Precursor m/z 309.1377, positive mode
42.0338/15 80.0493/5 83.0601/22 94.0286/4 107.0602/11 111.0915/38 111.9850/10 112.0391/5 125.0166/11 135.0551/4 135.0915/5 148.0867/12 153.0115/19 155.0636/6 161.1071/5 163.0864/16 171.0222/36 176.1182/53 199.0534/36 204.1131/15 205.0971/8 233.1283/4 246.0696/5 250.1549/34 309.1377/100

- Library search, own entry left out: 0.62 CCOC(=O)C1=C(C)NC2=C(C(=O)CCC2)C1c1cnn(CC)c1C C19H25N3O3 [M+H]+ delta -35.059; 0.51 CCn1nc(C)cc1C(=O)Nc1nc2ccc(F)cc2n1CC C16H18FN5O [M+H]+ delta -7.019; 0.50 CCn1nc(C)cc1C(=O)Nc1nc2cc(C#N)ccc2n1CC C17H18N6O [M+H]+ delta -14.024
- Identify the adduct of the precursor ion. [M+H]+
- What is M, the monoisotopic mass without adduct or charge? 308.1307
- Formulas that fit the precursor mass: C14H20N4O2S (-0.9 ppm), C12H14F2N8 (-1.7 ppm), C9H21ClN8S (+1.9 ppm), C14H17F5N2 (-2.5 ppm), C13H24O6S (+3.5 ppm); 16 CHNOPSFCl formulas within 5 ppm
- Suggest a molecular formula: C14H20N4O2S
- Proper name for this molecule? ethyl 4-(1-ethyl-3-methyl-1H-pyrazol-4-yl)-6-methyl-2-thioxo-1,2,3,4-tetrahydro-5-pyrimidinecarboxylate
- Structure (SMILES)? CCOC(=O)C1=C(C)NC(=S)NC1c1cn(CC)nc1C
- Instrument: Orbitrap ID-X, MSn scans merged into one pseudo-MS2
- Collision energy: merged NCE 20/30/40/60
